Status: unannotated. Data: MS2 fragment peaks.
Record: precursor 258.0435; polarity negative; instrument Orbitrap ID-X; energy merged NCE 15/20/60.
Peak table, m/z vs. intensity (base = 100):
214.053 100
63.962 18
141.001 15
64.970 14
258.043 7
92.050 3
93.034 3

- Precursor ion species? [M-H]-
- Molecular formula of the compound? C10H13NO5S
- Give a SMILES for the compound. c1cccc(C(=O)O)c1S(=O)(=O)NCCOC
